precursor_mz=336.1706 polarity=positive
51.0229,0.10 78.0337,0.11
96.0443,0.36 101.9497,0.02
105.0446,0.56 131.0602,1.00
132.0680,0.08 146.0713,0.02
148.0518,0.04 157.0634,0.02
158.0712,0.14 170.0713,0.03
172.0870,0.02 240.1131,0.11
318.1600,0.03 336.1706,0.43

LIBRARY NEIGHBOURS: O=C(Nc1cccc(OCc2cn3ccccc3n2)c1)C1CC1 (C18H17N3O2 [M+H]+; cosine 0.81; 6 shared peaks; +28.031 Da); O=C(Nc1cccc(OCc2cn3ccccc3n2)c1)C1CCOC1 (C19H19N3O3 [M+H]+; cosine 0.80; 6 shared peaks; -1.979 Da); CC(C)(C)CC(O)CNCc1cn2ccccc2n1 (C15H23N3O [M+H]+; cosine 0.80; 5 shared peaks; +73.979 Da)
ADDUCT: [M+H]+
FORMULA: C20H21N3O2
SMILES: O=C(Nc1cccc(OCc2cn3ccccc3n2)c1)C1CCCC1
INSTRUMENT: Orbitrap ID-X, MSn scans merged into one pseudo-MS2
COLLISION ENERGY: NCE 20/30/40/45/60 merged
